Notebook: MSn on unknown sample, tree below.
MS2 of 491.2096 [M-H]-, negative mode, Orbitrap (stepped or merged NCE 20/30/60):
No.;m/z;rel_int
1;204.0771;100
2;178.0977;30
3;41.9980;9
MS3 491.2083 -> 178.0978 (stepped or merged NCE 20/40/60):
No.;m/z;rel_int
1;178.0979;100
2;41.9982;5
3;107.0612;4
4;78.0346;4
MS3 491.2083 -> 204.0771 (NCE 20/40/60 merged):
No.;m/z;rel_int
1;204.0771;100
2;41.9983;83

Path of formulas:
C27H28FN4O4- -(C18H16FNO3)-> C9H12N3O-
C27H28FN4O4- -(C17H18FNO2)-> C10H10N3O2-
Which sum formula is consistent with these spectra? C27H29FN4O4. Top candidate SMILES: COc1cc2c(cc1OC)C(c1ccc(F)cc1)N(C(=O)NC(C)C(=O)NCc1ccccn1)CC2.
